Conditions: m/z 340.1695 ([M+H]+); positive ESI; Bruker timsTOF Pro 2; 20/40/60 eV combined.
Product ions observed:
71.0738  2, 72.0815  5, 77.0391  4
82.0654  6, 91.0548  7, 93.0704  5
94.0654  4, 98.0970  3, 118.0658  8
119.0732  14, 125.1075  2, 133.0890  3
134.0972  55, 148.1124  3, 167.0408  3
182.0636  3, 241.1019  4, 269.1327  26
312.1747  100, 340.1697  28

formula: C16H25N3O3S
groups: lactam, aniline nitrogen, sulfonamide, benzene ring
smiles: CCC1C(=O)NCCCN1S(=O)(=O)c1ccc(C)c(N(C)C)c1
